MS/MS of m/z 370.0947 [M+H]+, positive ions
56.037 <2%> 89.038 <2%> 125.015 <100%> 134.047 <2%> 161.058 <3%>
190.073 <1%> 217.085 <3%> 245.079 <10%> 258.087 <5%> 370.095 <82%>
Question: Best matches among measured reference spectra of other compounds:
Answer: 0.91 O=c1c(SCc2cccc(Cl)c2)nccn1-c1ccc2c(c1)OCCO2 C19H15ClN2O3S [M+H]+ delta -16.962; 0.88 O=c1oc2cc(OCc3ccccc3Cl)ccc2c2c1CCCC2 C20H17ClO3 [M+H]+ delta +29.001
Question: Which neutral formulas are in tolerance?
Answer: C13H17F2NO9 (+0.8 ppm), C19H16ClN3O3 (-1.6 ppm), C12H21ClF4NO3P (-2.6 ppm), C12H21ClN3O6P (+4.8 ppm); 61 CHNOPSFCl formulas within 5 ppm
Question: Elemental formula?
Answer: C19H16ClN3O3
Question: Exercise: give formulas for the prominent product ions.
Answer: 258.087 C13H12N3O3+, 245.079 C12H11N3O3+, 125.015 C7H6Cl+
Question: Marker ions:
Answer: 125.015 = chlorobenzyl
Question: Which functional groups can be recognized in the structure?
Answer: benzene ring, aryl chloride
Question: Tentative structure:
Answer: O=c1c(NCc2ccccc2Cl)nccn1-c1ccc2c(c1)OCCO2
Question: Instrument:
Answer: Orbitrap ID-X
Question: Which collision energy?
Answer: stepped or merged NCE 20/45/60
